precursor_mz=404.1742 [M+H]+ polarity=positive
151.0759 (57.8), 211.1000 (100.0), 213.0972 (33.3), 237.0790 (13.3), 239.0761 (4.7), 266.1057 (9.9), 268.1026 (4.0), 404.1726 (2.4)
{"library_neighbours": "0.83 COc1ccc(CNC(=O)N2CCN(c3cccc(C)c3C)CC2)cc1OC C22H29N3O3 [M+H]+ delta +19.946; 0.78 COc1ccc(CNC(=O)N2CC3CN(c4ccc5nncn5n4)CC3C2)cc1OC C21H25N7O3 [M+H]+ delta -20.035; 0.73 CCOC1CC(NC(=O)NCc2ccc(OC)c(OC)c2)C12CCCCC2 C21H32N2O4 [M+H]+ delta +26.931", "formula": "C21H26ClN3O3", "fragments": "266.1057 C13H17ClN3O+; 237.0790 C12H14ClN2O+; 211.1000 C11H16ClN2+; 151.0759 C9H11O2+", "smiles": "COc1ccc(CNC(=O)N2CCN(c3cc(Cl)ccc3C)CC2)cc1OC", "instrument": "Bruker timsTOF Pro 2", "collision_energy": "20 eV", "ccs": "193.8"}
